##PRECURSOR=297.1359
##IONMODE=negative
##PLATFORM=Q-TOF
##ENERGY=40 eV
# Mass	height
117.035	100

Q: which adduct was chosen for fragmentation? [M-H]-
Formulas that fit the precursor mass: C16H18N4O2 (+0.7 ppm), C11H21F3N4S (-2.4 ppm), C8H22N6O4S (+2.9 ppm), C13H19FN4O3 (-3.2 ppm), C13H24F2O3S (+5.9 ppm); 29 CHNOPSFCl formulas within 10 ppm
Which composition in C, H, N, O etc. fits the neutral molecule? C16H18N4O2
Formula, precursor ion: C16H17N4O2-
Which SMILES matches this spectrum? CC(C)c1nnc(CNC(=O)c2coc3ccccc23)n1C
